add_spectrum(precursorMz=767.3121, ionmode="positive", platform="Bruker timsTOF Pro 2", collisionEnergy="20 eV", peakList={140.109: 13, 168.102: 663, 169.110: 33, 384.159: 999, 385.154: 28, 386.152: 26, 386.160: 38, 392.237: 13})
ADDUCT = [2M+H]+
FORMULA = C17H25N3O5S
SMILES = COc1cc(NC(=O)C(C)NC(=O)C2CCCC2)ccc1NS(C)(=O)=O
NAME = 2-(cyclopentylformamido)-N-(4-methanesulfonamido-3-methoxyphenyl)propanamide
